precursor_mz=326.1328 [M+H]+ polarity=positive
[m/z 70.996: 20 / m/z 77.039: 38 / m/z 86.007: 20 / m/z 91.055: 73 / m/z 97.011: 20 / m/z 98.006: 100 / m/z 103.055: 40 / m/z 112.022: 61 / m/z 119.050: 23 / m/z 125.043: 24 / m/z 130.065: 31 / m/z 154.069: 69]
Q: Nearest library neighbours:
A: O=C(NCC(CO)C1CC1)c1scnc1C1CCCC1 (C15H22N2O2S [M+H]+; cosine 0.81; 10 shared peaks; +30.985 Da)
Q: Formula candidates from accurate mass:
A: C18H19N3OS (+2.0 ppm), C13H25FNO3PS (-6.6 ppm), C11H16FN9S (+6.7 ppm); 46 CHNOPSFCl formulas within 10 ppm
Q: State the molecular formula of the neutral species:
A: C18H19N3OS
Q: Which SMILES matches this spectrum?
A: CC(NC(=O)c1scnc1C1CCCC1)c1ccc(C#N)cc1
Q: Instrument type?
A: Bruker timsTOF Pro 2
Q: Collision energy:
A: 60 eV
Q: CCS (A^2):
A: 186.5
